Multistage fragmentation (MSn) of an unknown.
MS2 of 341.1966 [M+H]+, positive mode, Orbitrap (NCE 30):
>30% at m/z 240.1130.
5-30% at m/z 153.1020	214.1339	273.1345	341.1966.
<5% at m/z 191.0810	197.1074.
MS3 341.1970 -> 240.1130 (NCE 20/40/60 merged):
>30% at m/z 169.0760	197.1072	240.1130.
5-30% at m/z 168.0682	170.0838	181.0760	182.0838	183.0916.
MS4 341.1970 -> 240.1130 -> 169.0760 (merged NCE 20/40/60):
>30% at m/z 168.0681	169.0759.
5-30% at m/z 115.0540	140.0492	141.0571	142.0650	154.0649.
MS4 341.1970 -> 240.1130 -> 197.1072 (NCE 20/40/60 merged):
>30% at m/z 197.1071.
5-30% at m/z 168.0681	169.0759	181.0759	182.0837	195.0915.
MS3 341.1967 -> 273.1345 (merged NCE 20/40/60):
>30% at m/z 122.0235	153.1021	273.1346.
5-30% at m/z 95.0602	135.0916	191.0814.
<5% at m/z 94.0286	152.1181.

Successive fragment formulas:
C19H25N4O2+ -(C5H11NO)-> C14H14N3O+ -(C3H5NO)-> C11H9N2+
C19H25N4O2+ -(C5H11NO)-> C14H14N3O+ -(CHNO)-> C13H13N2+
C19H25N4O2+ -(C5H8)-> C14H17N4O2+
Formula: C19H24N4O2
Smiles: O=C(NCC1CCCO1)N1CCC(c2ccc3cccnc3n2)CC1
